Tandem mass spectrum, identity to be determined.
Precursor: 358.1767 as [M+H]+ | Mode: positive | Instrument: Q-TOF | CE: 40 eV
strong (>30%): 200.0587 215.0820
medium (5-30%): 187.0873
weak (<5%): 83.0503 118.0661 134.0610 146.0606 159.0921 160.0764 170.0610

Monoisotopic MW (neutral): 357.1689. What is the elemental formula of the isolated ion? C19H24N3O4+. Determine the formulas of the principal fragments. 215.0820 C12H11N2O2+; 200.0587 C11H8N2O2+; 187.0873 C11H11N2O+; 83.0503 C5H7O+. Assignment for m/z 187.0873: C11H11N2O+. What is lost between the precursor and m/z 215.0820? C7H13NO2. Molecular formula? C19H23N3O4. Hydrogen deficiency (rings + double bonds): 10. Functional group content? amide, methoxy, benzene ring, morpholine, pyrazole. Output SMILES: COc1ccccc1-c1nn(C)cc1C(=O)N1CCOC2(CCOC2)C1. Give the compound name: 9-[3-(2-methoxyphenyl)-1-methyl-1H-pyrazole-4-carbonyl]-2,6-dioxa-9-azaspiro[4.5]decane.
